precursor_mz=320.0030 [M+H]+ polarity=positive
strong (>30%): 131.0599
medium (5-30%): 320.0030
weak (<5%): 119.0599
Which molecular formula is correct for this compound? C13H10BrN3O2
Structure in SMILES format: O=C(NCc1[nH]nc2ccccc12)c1ccc(Br)o1
Compound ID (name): 5-BROMO-N-[(1H-INDAZOL-3-YL)METHYL]FURAN-2-CARBOXAMIDE
Instrument: Orbitrap ID-X
Collision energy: NCE 15
